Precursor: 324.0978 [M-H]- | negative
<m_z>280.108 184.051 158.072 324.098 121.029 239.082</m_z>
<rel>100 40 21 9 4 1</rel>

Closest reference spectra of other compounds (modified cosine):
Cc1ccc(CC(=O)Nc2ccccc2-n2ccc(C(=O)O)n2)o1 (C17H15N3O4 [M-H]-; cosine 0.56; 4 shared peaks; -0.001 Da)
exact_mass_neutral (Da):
325.1063
Q: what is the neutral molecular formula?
C17H15N3O4
Best-matching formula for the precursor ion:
C17H14N3O4-
Major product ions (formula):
280.108 C16H14N3O2-, 184.051 C10H6N3O-, 158.072 C9H8N3-
Which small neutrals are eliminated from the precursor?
CO2 (carbon dioxide) to 280.108
Functional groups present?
carboxylic acid, amide, benzene ring, furan, pyrazole
Write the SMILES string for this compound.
Cc1ccc(CC(=O)Nc2cccc(-n3ccc(C(=O)O)n3)c2)o1
Which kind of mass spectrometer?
Orbitrap ID-X
CE:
NCE 20%
